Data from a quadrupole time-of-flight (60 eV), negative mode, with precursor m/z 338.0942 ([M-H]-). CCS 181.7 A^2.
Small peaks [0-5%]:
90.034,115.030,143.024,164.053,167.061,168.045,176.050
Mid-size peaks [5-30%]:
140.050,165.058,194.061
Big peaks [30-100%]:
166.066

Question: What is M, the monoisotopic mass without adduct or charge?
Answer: 339.1008
Question: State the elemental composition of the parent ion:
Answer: C21H12N3O2-
Question: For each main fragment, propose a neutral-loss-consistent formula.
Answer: 194.061 C13H8NO-, 166.066 C12H8N-, 165.058 C12H7N-, 143.024 C8H3N2O-, 140.050 C10H6N-
Question: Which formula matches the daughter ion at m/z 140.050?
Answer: C10H6N-
Question: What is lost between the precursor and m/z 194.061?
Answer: C8H4N2O
Question: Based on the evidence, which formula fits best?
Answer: C21H13N3O2
Question: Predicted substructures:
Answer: amide, nitrile, benzene ring, pyridine, furan
Question: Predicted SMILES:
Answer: N#Cc1ccccc1NC(=O)c1cc(-c2ccco2)nc2ccccc12
